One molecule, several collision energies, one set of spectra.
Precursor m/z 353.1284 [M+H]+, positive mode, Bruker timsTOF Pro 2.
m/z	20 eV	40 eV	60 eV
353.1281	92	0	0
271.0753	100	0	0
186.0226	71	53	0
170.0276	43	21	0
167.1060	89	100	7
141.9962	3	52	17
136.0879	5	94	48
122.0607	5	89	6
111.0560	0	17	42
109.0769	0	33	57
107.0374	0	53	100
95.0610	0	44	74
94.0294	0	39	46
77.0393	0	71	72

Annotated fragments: 271.0753 C11H15N2O4S+; 186.0226 C7H8NO3S+; 170.0276 C7H8NO2S+; 141.9962 C5H4NO2S+; 136.0879 C7H10N3+; 122.0607 C7H8NO+; 111.0560 C5H7N2O+; 109.0769 C6H9N2+. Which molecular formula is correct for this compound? C15H20N4O4S. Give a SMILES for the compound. CCOc1ccc(S(=O)(=O)NC2CCOC2c2cnn(C)c2)cn1.
